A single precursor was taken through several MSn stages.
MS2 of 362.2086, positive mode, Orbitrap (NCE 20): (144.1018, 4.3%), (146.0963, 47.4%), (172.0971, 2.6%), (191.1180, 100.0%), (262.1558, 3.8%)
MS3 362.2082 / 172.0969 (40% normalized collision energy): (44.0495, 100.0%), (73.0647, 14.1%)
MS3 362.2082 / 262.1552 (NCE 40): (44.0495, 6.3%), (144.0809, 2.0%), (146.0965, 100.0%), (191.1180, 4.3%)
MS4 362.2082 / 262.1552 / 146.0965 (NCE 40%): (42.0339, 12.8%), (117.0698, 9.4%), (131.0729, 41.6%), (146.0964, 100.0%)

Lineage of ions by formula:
C19H28N3O4+, minus C11H14N2O gives C8H14NO3+
C19H28N3O4+, minus C5H8O2 gives C14H20N3O2+, minus C4H8N2O2 gives C10H12N+
Ion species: [M+H]+. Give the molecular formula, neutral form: C19H27N3O4. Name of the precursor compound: Semagacestat. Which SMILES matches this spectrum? CC(NC(=O)C(O)C(C)C)C(=O)NC1C(=O)N(C)CCc2ccccc21.
